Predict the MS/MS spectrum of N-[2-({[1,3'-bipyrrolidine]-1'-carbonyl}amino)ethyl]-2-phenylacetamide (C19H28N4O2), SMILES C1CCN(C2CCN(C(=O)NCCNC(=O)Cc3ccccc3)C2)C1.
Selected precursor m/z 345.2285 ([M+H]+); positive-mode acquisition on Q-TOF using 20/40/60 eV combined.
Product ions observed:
70.0656,"6" (C4H8N+)
72.0813,"2" (C4H10N+)
84.0811,"4" (C5H10N+)
87.0555,"7" (C3H7N2O+)
91.0546,"7" (C7H7+)
96.0811,"5" (C6H10N+)
113.1077,"32" (C6H13N2+)
124.1125,"5" (C8H14N+)
139.0871,"15" (C7H11N2O+)
141.1392,"100" (C8H17N2+)
167.1184,"5" (C9H15N2O+)
345.2297,"20" (C19H29N4O2+)
